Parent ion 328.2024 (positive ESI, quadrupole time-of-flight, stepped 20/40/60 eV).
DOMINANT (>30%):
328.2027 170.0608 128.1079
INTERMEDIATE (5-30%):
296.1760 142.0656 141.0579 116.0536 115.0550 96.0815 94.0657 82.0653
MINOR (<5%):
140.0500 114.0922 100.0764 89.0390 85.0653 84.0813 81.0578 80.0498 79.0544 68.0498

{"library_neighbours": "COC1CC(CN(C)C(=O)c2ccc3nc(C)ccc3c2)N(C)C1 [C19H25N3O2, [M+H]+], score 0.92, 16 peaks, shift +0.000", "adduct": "[M+H]+", "candidate_formulas": "C19H25N3O2 (+1.4 ppm), C16H29ClF3N (+3.2 ppm), C11H29N5O4S (+3.4 ppm), C15H21N9 (+9.6 ppm), C14H23F2N7 (-9.7 ppm); 27 CHNOPSFCl formulas within 10 ppm", "formula": "C19H25N3O2", "smiles": "COC1CC(CN(C)C(=O)c2ccc(C3(C#N)CC3)cc2)N(C)C1"}
